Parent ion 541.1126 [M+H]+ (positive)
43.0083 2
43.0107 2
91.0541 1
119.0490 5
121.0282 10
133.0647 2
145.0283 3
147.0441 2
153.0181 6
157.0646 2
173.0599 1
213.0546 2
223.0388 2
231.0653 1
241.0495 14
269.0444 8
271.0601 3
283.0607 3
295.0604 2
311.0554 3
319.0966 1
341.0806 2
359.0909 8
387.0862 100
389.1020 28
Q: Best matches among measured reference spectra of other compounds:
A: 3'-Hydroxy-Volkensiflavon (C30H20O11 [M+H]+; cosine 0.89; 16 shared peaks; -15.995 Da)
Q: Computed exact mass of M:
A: 540.1056
Q: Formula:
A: C30H20O10
Q: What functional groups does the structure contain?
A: ketone; phenol; benzene ring
Q: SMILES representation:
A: O=C1c2c(O)cc(O)cc2OC(c2ccc(O)cc2)C1c1c(O)cc(O)c2c(=O)cc(-c3ccc(O)cc3)oc12
Q: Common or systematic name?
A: Volkensiflavone
Q: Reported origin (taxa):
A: Garcinia multiflora, Garcinia macrophylla, Garcinia brasiliensis, among others
Q: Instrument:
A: Orbitrap ID-X
Q: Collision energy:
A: NCE 60
